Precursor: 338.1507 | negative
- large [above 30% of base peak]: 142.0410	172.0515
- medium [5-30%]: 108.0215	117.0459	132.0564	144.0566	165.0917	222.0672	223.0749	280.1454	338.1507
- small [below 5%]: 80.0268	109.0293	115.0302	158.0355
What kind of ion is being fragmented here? [M-H]-. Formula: C19H21N3O3. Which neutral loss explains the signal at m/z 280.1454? C2H2O2. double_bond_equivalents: 11. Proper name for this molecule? 7-methyl-5-[4-(3-methylbutoxy)phenyl]pyrazolo[1,5-a]pyrimidine-2-carboxylic acid. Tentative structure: n12nc(C(=O)O)cc1nc(-c1ccc(OCCC(C)C)cc1)cc2C. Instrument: Orbitrap ID-X, MSn scans merged into one pseudo-MS2. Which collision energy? stepped or merged NCE 20/30/40/60.
